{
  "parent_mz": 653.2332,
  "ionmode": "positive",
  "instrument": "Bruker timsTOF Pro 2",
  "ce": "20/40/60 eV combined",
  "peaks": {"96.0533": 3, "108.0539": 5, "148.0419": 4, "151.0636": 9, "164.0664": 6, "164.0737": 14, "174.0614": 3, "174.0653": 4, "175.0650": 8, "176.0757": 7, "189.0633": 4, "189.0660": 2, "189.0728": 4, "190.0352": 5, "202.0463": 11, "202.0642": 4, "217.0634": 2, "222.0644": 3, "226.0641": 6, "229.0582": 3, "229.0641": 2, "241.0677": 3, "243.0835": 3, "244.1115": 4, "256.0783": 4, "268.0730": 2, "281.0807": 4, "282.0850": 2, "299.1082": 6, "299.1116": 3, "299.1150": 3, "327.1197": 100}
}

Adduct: [2M+H]+
Fragments: 327.1197 C15H15N6O3+; 174.0653 C9H8N3O+; 108.0539 C5H6N3+
Formula: C15H14N6O3
Smiles: Cn1cc(NC(=O)c2cn(-c3ccc4c(c3)OCCO4)nn2)cn1
